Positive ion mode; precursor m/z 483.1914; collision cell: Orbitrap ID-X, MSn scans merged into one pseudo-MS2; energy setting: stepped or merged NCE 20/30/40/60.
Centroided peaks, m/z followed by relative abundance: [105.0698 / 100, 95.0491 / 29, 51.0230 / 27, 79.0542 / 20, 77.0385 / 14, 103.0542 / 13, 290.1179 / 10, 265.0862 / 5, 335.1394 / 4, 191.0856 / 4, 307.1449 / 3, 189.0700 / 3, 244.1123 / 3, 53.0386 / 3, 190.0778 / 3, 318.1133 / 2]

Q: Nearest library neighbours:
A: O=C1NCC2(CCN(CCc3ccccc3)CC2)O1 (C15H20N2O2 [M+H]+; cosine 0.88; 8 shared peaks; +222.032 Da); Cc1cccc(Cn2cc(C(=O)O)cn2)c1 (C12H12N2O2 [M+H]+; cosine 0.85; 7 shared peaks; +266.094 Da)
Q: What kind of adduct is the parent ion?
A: [M+H]+
Q: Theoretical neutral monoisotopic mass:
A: 482.1842
Q: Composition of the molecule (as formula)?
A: C29H26N2O5
Q: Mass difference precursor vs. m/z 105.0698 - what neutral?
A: C21H18N2O5
Q: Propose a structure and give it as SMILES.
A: Cc1noc(-c2ccc(-c3ccc(C4(C(=O)O)CC4)cc3)cc2)c1NC(=O)OC(C)c1ccccc1
